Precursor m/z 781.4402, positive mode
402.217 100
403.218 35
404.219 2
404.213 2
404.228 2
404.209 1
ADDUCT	[2M+Na]+
NEUTRAL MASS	379.2260
FORMULA	C23H29N3O2
INSTRUMENT	Bruker timsTOF Pro 2
COLLISION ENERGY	20 eV
CCS	281.4
